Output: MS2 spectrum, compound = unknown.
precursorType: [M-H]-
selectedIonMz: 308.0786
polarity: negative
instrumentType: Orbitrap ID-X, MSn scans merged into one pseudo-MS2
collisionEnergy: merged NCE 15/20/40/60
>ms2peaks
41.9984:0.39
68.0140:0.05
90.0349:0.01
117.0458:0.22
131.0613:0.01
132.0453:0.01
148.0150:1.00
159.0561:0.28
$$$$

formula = C15H11N5O3
smiles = NC(=O)c1nccnc1C(=O)Nc1cccc(-c2ncco2)c1
